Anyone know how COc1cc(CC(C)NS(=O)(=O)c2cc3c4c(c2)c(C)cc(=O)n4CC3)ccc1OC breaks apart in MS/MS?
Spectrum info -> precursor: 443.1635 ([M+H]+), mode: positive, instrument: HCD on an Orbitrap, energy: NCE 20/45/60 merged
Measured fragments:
Peak, MZ, Height, annotation
1, 265.0642, 1.00, C12H13N2O3S+
2, 179.1068, 0.96, C11H15O2+
3, 151.0755, 0.87, C9H11O2+
4, 184.0759, 0.80, C12H10NO+
5, 443.1639, 0.77, C23H27N2O5S+
6, 185.0837, 0.71, 
7, 200.0708, 0.59, 
8, 248.0377, 0.23, C12H10NO3S+
